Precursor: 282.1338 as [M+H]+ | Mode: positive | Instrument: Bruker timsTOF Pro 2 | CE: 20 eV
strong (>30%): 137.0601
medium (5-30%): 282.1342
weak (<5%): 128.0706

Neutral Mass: 281.1263
Candidate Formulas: C14H19NO5 (+0.7 ppm), C7H16F5N5O (-3.5 ppm), C15H15N5O (-4.0 ppm), C13H20N3O2P (-9.9 ppm); 16 CHNOPSFCl formulas within 10 ppm
Formula: C14H19NO5
Groups: carboxylic acid, amide, morpholine, furan
Name: 2-{4-[2-(propan-2-yl)furan-3-carbonyl]morpholin-2-yl}acetic acid
Smiles: CC(C)c1occc1C(=O)N1CCOC(CC(=O)O)C1
